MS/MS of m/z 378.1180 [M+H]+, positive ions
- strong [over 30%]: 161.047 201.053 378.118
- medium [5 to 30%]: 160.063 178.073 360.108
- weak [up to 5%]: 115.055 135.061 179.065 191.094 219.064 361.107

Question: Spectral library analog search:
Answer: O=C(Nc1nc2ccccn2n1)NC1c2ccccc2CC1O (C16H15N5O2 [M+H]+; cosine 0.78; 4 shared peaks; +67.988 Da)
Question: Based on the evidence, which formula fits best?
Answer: C17H14F3N5O2
Question: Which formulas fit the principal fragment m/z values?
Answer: 360.108 C17H13F3N5O+, 201.053 C10H8F3O+, 115.055 C9H7+
Question: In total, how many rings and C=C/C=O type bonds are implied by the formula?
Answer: 12
Question: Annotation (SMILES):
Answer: Cn1nnc2c(C(=O)NC3(c4ccc(OC(F)(F)F)cc4)CC3)ccnc21
Question: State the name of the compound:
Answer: 3-methyl-N-{1-[4-(trifluoromethoxy)phenyl]cyclopropyl}-3H-[1,2,3]triazolo[4,5-b]pyridine-7-carboxamide
Question: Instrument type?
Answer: Bruker timsTOF Pro 2
Question: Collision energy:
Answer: 20 eV
Question: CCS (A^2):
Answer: 189.5
